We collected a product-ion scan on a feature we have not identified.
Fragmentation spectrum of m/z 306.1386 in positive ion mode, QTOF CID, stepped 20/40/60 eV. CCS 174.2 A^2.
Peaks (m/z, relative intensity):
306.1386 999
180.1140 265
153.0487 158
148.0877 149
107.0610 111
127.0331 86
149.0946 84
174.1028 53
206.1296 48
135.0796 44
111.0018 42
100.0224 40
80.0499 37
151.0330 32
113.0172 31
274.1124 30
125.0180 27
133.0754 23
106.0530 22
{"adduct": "[M+H]+", "formula": "C14H19N5OS", "smiles": "n1c(N2CCN(c3nccs3)CC2)cc(C)nc1COC"}
